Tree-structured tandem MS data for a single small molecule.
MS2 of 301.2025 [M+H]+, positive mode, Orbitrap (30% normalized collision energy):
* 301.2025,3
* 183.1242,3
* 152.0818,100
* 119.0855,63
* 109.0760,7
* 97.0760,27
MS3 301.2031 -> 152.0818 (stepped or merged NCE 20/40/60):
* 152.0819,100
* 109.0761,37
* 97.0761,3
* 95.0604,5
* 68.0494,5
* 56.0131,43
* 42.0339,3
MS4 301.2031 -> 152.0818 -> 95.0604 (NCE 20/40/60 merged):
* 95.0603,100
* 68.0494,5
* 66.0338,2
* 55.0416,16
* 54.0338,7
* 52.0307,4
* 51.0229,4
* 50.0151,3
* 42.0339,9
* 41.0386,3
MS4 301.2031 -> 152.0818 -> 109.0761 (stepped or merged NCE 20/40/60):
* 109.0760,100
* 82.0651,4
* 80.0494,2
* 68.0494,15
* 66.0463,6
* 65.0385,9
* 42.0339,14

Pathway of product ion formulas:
C17H25N4O+ -(C10H15N)-> C7H10N3O+ -(C2H3NO)-> C5H7N2+
C17H25N4O+ -(C10H15N)-> C7H10N3O+ -(CHNO)-> C6H9N2+
{"formula": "C17H24N4O", "smiles": "n1c(C)cc(CNC(=O)N(C)C(C)c2ccc(C)cc2)n1C"}
